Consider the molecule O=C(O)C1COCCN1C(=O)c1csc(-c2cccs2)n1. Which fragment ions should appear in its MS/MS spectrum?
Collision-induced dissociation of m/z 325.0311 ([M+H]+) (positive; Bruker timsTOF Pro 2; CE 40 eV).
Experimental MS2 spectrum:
86.061:3[C4H8NO+] 122.007:32 165.979:19[C7H4NS2+] 193.973:100[C8H4NOS2+] 211.984:4
Collision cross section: 169.8
